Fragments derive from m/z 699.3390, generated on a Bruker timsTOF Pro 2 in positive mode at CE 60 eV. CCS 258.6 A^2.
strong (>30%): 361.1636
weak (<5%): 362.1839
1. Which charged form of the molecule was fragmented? [2M+Na]+
2. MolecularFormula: C19H22N4O2
3. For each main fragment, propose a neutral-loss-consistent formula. 361.1636 C19H22N4NaO2+
4. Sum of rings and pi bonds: 11
